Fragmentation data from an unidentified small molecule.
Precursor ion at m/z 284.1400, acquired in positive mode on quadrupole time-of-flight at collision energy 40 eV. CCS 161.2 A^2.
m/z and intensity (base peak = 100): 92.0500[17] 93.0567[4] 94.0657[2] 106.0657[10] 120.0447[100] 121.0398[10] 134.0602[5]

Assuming [M+H]+, what neutral mass results? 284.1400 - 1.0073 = 283.1327 Da.
Of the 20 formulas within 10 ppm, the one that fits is C16H17N3O2 (+2.3 ppm, RDBE 10).
MS2 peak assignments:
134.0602 C8H8NO+, loss of C8H10N2O
120.0447 C7H6NO+, loss of C9H12N2O
106.0657 C7H8N+, loss of C9H10N2O2
92.0500 C6H6N+, loss of C10H12N2O2
Conclusion: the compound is CNC(=O)c1ccc(NC(=O)CCc2cccnc2)cc1, formula C16H17N3O2.
